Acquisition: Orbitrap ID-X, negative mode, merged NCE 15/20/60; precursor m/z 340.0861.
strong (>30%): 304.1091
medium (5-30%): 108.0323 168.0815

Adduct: [M+Cl]-
Candidate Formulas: C10H17ClFN7O (-0.1 ppm), C12H20ClF4NO (-0.8 ppm), C18H15N3O2 (+0.9 ppm), C15H19ClF3N (+2.9 ppm), C13H16ClN7 (+3.7 ppm); 19 CHNOPSFCl formulas within 5 ppm
Formula: C18H15N3O2
Fragments: 304.1091 C18H14N3O2-; 168.0815 C12H10N-
Neutral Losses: ClH (hydrogen chloride) to 304.1091
Groups: amide, benzene ring, pyridine, furan
Smiles: O=C(NN=Cc1ccoc1)c1cc(C2CC2)nc2ccccc12
